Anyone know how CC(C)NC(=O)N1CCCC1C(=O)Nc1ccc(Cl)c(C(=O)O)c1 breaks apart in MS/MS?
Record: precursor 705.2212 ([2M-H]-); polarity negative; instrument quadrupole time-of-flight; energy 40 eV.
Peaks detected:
msms = {
    267.054: 1.000,
    223.064: 0.281,
    352.108: 0.125,
    170.002: 0.103,
    126.012: 0.033
}
